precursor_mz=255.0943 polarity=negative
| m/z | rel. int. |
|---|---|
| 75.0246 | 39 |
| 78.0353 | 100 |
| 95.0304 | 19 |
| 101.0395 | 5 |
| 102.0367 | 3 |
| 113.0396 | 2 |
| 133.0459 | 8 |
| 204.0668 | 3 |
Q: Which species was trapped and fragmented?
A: [M-H]-
Q: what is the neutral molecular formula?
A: C15H13FN2O
Q: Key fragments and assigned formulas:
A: 133.0459 C9H6F-, 101.0395 C8H5-, 95.0304 C6H4F-, 78.0353 C5H4N-
Q: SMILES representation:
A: O=C(NC1CC1c1ccccc1F)c1ccncc1
Q: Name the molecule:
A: N-[2-(2-fluorophenyl)cyclopropyl]pyridine-4-carboxamide
Q: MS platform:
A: Bruker timsTOF Pro 2
Q: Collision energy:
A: 60 eV
Q: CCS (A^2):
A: 160.5
